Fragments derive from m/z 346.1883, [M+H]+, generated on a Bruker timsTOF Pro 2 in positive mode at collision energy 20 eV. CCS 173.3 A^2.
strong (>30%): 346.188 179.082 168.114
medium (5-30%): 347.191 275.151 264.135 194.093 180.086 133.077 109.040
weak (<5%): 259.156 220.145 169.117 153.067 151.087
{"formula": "C17H23N5O3", "smiles": "Cn1cc(C2CN(C(=O)c3c[nH]nc3C3CCOCC3)CCO2)cn1"}
